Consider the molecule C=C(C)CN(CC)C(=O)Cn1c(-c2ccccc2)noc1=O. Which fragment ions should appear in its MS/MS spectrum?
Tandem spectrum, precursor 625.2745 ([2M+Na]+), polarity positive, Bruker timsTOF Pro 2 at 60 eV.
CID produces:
{324.1316, 100}|{201.1358, 5}|{131.0600, 33}|{124.0978, 5}|{113.0693, 5}|{100.1131, 10}|{70.0654, 5}|{69.0712, 5}
